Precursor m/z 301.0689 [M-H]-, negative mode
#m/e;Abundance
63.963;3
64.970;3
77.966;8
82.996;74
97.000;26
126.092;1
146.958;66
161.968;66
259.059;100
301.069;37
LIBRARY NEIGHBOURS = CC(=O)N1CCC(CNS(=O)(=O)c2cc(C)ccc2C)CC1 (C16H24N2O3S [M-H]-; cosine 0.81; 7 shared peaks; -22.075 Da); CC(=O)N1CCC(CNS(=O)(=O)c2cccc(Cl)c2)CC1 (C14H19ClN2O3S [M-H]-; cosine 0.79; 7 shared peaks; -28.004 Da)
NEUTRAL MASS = 302.0759
FORMULA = C12H18N2O3S2
FRAGMENTS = 259.059 C10H15N2O2S2-, 161.968 C4H4NO2S2-, 82.996 C4H3S-
SMILES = c1(S(=O)(=O)NCC2CCN(C(C)=O)CC2)cccs1
NAME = N-[(1-acetylpiperidin-4-yl)methyl]thiophene-2-sulfonamide
INSTRUMENT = Bruker timsTOF Pro 2
COLLISION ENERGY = 40 eV
CCS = 171.2
